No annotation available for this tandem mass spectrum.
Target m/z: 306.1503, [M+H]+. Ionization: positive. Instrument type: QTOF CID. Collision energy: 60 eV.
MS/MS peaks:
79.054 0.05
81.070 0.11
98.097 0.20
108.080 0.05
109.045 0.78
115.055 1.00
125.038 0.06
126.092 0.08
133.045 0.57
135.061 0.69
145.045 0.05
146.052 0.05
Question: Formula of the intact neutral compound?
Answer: C17H20FNO3
Question: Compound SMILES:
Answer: CC1CN(C(=O)CC=Cc2ccc(F)cc2)CCC1C(=O)O
